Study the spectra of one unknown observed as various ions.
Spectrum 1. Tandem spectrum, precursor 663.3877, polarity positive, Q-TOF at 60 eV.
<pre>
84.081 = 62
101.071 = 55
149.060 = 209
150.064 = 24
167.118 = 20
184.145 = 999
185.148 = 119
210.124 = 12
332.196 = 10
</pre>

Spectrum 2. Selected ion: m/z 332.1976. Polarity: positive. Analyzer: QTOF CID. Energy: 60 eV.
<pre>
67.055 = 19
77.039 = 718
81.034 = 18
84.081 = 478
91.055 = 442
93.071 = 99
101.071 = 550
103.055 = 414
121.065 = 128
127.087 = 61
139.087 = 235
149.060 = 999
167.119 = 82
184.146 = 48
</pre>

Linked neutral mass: 331.1902 from 663.3877 as [2M+H]+, 331.1903 from 332.1976 as [M+H]+
Candidate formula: C18H25N3O3. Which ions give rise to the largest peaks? from the [2M+H]+ precursor, 184.145 C9H18N3O+, 149.060 C9H9O2+, 101.071 C4H9N2O+, 84.081 C5H10N+. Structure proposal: CCc1ccc(O)c(C(=O)N2CCC(N3CCCNC3=O)CC2)c1.
